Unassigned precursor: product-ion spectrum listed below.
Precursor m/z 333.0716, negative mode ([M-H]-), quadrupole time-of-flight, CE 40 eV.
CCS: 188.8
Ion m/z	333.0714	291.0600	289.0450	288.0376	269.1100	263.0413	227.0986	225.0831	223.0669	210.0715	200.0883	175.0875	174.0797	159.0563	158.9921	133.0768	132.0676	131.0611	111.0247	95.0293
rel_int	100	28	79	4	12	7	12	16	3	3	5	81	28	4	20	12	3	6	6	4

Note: [M-H]- assumed; M = 333.0716 + 1.0073 = 334.0789 Da.
Candidates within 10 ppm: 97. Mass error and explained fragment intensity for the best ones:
C16H15FN2O3S +0.4 ppm, 98%
C8H17ClF2N6O2S -0.5 ppm, 90%
C9H21ClFN4O2PS -2.0 ppm, 83%
C10H16FN6O2PS +3.5 ppm, 94%
Taking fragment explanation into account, C16H15FN2O3S ranks highest (+0.4 ppm; RDBE 10).
Main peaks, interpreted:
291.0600 C14H12FN2O2S-, loss of ketene (C2H2O)
289.0450 C14H10FN2O2S-, loss of C2H4O
175.0875 C10H11N2O-, loss of C6H3FO2S
174.0797 C10H10N2O-, loss of C6H4FO2S
158.9921 C6H4FO2S-, loss of C10H10N2O
133.0768 C8H9N2-, loss of C8H5FO3S
131.0611 C8H7N2-, loss of C8H7FO3S
The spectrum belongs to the C16H15FN2O3S compound CC(=O)N1Cc2ccc(NS(=O)(=O)c3ccc(F)cc3)cc2C1.
